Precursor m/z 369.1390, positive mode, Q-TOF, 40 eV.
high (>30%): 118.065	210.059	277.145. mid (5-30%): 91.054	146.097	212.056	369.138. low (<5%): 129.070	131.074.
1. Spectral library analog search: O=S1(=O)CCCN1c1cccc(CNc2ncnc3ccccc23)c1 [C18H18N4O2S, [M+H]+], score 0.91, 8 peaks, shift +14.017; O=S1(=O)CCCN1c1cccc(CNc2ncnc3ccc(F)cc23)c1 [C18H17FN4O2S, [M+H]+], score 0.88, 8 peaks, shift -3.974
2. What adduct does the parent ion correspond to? [M+H]+
3. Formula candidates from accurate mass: C17H27Cl2FO3 (-1.1 ppm), C19H20N4O2S (+2.8 ppm), C16H24ClF3N2S (+4.5 ppm), C15H24Cl2F2N4 (-7.8 ppm); 102 CHNOPSFCl formulas within 10 ppm
4. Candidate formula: C19H20N4O2S
5. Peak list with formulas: 277.145 C17H17N4+; 210.059 C10H12NO2S+; 146.097 C10H12N+; 131.074 C9H9N+; 129.070 C10H9+; 118.065 C8H8N+; 91.054 C7H7+
6. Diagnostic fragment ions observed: 91.054 = benzyl/tropylium
7. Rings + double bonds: 12
8. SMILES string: Cc1ccc2ncnc(NCc3cccc(N4CCCS4(=O)=O)c3)c2c1
